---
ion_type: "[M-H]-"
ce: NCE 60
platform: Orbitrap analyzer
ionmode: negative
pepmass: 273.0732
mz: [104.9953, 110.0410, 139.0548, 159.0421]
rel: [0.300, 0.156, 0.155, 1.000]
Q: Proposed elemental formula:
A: C13H13F3O3
Q: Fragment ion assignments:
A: 159.0421 C8H6F3-, 139.0548 C11H7-
Q: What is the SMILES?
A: O=C(O)C1(Cc2ccc(C(F)(F)F)cc2)CCOC1
